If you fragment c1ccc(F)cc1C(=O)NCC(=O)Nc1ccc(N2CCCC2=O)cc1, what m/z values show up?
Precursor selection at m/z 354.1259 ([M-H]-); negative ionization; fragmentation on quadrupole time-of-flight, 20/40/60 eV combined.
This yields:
95.031: 8 "C6H4F-" | 114.035: 3 "C8H4N-" | 134.042: 20 "C8H5FN-" | 175.088: 43 "C10H11N2O-" | 178.031: 49 "C9H5FNO2-" | 354.126: 100 "C19H17FN3O3-"
